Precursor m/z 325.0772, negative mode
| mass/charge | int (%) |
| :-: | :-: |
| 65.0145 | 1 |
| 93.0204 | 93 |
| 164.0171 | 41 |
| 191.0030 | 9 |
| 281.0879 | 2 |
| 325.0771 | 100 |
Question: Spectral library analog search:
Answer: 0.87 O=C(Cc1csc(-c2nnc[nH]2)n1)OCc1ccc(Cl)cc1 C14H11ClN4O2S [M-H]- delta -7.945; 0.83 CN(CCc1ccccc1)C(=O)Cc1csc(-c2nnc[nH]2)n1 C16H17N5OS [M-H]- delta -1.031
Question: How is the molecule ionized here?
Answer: [M-H]-
Question: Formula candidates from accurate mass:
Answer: C16H11F5N2 (+0.7 ppm), C16H14N4O2S (+2.2 ppm), C10H14ClF3N6O (-7.7 ppm), C10H19ClN4O4S (+9.0 ppm); 83 CHNOPSFCl formulas within 10 ppm
Question: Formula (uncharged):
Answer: C16H14N4O2S
Question: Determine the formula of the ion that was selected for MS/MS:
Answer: C16H13N4O2S-
Question: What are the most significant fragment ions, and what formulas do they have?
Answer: 191.0030 C7H3N4OS-; 164.0171 C8H6NOS-
Question: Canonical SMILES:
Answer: O=C(Cc1csc(-c2nnc[nH]2)n1)OCC=Cc1ccccc1
Question: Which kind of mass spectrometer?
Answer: Bruker timsTOF Pro 2
Question: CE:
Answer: stepped 20/40/60 eV
Question: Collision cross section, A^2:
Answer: 174.7
